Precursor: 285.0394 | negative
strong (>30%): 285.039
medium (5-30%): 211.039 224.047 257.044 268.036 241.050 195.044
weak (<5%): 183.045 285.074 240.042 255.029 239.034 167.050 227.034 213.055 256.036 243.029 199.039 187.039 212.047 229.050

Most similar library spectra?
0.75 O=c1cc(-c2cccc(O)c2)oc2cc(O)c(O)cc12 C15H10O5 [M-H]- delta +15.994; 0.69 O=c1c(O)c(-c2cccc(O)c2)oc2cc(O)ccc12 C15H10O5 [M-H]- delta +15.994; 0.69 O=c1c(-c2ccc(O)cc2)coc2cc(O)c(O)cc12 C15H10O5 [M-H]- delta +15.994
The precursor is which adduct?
[M-H]-
Neutral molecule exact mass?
286.0477
Proposed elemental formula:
C15H10O6
Interpreted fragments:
268.036 C15H8O5-; 257.044 C14H9O5-; 241.050 C14H9O4-; 240.042 C14H8O4-; 224.047 C14H8O3-; 211.039 C13H7O3-; 195.044 C13H7O2-; 183.045 C12H7O2-
Chemotaxonomic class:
Benzenoids > Anthracenes > Anthraquinones
Write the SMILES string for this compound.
Oc1cc(O)cc2c1C(=O)c1c(O)cc(CO)cc1C2=O
What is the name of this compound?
Citreorosein
MS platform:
Orbitrap ID-X
CE:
NCE 20/60 merged
